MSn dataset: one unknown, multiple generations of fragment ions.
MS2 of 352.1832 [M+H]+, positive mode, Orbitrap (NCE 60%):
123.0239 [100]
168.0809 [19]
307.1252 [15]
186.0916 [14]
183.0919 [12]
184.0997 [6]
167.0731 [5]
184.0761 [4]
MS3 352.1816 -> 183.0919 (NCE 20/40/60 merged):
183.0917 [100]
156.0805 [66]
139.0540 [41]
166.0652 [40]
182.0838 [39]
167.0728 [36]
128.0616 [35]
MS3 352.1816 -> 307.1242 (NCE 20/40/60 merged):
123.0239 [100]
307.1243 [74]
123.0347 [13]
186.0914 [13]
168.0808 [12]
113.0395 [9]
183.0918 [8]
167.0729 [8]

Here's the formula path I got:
C21H23FN3O+ -(C9H12FNO)-> C12H11N2+
C21H23FN3O+ -(C2H7N)-> C19H16FN2O+
formula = C21H22FN3O
smiles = c12[nH]c3ccc(NC(=O)c4ccc(F)cc4)cc3c1CC(N(C)C)CC2
